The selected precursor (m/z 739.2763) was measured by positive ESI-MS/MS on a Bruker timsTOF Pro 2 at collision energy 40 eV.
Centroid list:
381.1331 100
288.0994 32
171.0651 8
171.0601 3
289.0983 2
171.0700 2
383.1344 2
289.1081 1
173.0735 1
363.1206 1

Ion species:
[2M+Na]+
Proposed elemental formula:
C21H18N4O2
Double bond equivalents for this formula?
15
Substructures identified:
amide; benzene ring; pyridine
Compound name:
2-phenoxy-2-phenyl-N-({[1,2,4]triazolo[4,3-a]pyridin-3-yl}methyl)acetamide
2D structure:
O=C(NCc1nnc2ccccn12)C(Oc1ccccc1)c1ccccc1
